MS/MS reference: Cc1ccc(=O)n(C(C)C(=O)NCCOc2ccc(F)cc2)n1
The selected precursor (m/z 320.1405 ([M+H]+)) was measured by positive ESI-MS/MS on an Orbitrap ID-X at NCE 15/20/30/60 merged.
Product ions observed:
-----
320.140, 8
202.098, 16
165.066, 100
137.071, 90
111.055, 9
96.044, 2
91.054, 36
68.049, 2
-----
